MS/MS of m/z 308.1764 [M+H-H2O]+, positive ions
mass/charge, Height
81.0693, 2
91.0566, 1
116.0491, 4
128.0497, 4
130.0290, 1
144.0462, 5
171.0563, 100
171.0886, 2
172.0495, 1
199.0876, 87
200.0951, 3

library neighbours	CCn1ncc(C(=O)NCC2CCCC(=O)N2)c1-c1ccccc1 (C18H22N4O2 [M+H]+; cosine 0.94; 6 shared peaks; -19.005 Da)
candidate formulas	C10H25FN7O2P (+1.7 ppm), C19H23N3O2 (+2.0 ppm), C15H29ClFNO3 (-7.1 ppm), C16H24F5N (-9.8 ppm); 27 CHNOPSFCl formulas within 10 ppm
formula	C19H23N3O2
fragments	200.0951 C12H12N2O+, 199.0876 C12H11N2O+, 171.0563 C10H7N2O+, 128.0497 C9H6N+, 116.0491 C8H6N+
smiles	CCn1ncc(C(=O)N2CCC(O)(C3CC3)C2)c1-c1ccccc1
instrument	Bruker timsTOF Pro 2
collision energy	40 eV
ccs	175.1
